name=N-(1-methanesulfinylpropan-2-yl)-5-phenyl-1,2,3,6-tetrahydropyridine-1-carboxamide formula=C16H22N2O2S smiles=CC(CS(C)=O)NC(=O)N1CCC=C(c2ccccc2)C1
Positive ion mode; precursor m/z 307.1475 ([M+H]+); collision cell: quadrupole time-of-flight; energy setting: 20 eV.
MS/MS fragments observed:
# >30%
160.113 186.092 243.150
# 5-30%
148.043 289.138
# <5%
105.037 307.148
CCS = 176.0
